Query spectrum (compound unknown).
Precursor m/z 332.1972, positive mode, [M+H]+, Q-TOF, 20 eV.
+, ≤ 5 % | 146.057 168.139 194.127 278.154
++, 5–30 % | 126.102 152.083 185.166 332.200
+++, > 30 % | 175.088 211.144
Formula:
C18H25N3O3
What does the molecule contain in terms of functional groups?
amide; alcohol; aniline nitrogen; pyridine
Best-matching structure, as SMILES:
O=C(NC1CC(O)C12CCOCC2)c1ccc(NCC2CC2)nc1
